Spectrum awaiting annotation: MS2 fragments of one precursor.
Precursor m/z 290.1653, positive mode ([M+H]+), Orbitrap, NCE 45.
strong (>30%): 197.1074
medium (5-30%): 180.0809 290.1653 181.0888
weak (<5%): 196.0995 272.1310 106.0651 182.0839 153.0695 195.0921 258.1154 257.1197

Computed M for [M+H]+: 290.1653 - 1.0073 = 289.1580
Candidates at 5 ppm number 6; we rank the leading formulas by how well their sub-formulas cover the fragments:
C19H19N3 +0.4 ppm, 99%
C9H17F2N9 +1.8 ppm, 99%
C16H20FN3O -3.5 ppm, 83%
C11H23N5O2S +2.7 ppm, 5%
C11H20F5N3 +1.0 ppm, 3%
Result: C19H19N3 (+0.4 ppm, RDBE 12). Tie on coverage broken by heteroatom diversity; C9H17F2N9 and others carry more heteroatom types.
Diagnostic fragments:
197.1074 C13H13N2+, loss of C6H7N
181.0888 C13H11N+, loss of C6H9N2
180.0809 C13H10N+, loss of C6H10N2
Name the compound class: Triphenyl compounds
Answer: C19H19N3, Nc1ccc(C(c2ccc(N)cc2)c2ccc(N)cc2)cc1
